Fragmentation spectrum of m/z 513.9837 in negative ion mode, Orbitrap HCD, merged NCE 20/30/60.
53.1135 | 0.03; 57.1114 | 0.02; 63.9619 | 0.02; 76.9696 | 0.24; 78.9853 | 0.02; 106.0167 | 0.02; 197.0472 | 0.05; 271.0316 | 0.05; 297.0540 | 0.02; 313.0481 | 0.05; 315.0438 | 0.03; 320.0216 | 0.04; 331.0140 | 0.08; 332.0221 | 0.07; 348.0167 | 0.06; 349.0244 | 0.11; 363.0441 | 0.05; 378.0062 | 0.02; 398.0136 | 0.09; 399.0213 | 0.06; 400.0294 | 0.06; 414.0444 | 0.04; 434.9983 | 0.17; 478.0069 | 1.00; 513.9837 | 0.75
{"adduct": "[M-H]-", "neutral_mass": "514.9921", "candidate_formulas": "C19H11ClFNO13 (+1.3 ppm), C19H13ClF2N3O6PS (-1.8 ppm), C20H13Cl2F2N3O5S (-2.2 ppm), C12H4F6N9O6P (-3.2 ppm); 268 CHNOPSFCl formulas within 5 ppm", "formula": "C20H13Cl2F2N3O5S", "precursor_ion": "C20H12Cl2F2N3O5S-", "class": "Benzofurans / Dibenzofurans", "smiles": "CS(=O)(=O)Nc1ccc2oc3c(OC(F)F)ccc(C(=O)Nc4c(Cl)cncc4Cl)c3c2c1", "name": "Oglemilast"}
